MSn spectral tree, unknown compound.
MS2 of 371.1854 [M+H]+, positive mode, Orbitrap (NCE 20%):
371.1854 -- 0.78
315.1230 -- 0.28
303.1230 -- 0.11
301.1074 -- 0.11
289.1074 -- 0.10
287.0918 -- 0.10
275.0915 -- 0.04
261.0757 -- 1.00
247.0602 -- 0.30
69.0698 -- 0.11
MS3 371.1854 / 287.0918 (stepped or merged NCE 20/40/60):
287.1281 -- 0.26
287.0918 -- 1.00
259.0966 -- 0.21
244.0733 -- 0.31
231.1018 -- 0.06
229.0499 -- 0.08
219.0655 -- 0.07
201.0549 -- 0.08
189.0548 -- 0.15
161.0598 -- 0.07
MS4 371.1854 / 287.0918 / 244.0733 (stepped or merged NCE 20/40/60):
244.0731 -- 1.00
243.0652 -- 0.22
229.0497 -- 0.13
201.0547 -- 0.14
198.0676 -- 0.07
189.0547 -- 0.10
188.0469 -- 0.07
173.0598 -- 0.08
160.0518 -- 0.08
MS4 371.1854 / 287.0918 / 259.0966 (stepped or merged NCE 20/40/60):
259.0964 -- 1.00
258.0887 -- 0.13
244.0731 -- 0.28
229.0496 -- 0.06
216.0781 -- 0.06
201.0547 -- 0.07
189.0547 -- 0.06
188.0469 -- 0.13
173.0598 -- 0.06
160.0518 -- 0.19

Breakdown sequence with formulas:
C22H27O5+, minus C6H12 gives C16H15O5+, minus C2H3O gives C14H12O4+
C22H27O5+, minus C6H12 gives C16H15O5+, minus CO gives C15H15O4+
FORMULA: C22H26O5
CLASS: Organoheterocyclic compounds > Naphthofurans
NAME: Furaquinocin C
SMILES: COC1=C(C)C(=O)c2c(cc(O)c3c2OC(C)C3(C)CCC=C(C)C)C1=O
